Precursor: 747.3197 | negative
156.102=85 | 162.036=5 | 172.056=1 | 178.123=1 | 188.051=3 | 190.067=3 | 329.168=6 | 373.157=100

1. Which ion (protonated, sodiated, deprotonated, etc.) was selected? [2M-H]-
2. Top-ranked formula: C20H23FN2O4
3. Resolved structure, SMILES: O=C(O)CCC1CCCN(C(=O)CCc2ncc(-c3ccc(F)cc3)o2)C1
4. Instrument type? Bruker timsTOF Pro 2
5. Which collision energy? 60 eV
6. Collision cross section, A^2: 259.2
